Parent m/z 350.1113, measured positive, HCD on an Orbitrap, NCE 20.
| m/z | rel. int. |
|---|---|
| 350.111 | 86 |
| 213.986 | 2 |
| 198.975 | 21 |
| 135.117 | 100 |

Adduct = [M+H]+
Formula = C18H24BrNO
Name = ABMA
Smiles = C1C2CC3CC1CC(NCc1cc(Br)ccc1OC)(C3)C2
